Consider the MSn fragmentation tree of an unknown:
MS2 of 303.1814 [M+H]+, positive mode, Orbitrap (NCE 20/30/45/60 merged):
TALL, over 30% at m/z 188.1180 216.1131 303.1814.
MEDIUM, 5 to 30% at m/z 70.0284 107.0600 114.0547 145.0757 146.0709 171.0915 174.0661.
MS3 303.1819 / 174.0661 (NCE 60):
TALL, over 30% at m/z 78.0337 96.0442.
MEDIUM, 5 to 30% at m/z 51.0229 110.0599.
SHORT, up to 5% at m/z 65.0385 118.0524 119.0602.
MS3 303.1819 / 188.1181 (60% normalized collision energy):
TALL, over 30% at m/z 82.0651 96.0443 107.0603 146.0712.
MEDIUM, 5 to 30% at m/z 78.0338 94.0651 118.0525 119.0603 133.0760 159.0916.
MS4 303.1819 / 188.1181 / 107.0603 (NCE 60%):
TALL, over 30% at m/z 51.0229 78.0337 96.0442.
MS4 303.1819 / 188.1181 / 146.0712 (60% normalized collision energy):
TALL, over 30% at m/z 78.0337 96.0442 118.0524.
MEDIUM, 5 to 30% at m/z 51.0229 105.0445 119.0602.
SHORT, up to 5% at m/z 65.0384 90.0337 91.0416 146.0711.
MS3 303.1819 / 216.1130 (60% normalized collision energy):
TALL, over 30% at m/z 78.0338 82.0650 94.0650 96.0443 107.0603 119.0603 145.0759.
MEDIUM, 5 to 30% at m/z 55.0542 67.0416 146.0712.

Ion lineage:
C16H23N4O2+, minus C5H9NO2 gives C11H14N3+, minus C5H7N gives C6H7N2+
C16H23N4O2+, minus C5H9NO2 gives C11H14N3+, minus C3H6 gives C8H8N3+
C16H23N4O2+, minus C4H9NO gives C12H14N3O+
What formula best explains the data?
C16H22N4O2
Structure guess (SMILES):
c1cccnc1N1CC2CCN(C(=O)N3CCOCC3)C2C1
Compound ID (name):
4-[5-(pyridin-2-yl)-octahydropyrrolo[3,4-b]pyrrole-1-carbonyl]morpholine
